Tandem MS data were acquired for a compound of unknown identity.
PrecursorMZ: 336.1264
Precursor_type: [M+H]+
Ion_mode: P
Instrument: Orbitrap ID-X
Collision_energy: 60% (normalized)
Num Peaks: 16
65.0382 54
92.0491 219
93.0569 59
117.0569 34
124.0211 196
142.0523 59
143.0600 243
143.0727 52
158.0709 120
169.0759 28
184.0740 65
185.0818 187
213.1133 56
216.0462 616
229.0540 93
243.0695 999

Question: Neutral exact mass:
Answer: 335.1205
Question: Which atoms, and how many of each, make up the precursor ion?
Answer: C18H18N5S+
Question: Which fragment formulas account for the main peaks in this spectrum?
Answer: 243.0695 C12H11N4S+; 216.0462 C10H8N4S+; 185.0818 C10H9N4+; 124.0211 C6H6NS+; 92.0491 C6H6N+
Question: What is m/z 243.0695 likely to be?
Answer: C12H11N4S+
Question: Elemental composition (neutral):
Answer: C18H17N5S
Question: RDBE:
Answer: 13
Question: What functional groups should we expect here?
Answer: thioether; benzene ring; pyridine; indole
Question: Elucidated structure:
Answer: c1cncc(CSc2nnc(-c3c[nH]c4ccccc34)n2CC)c1
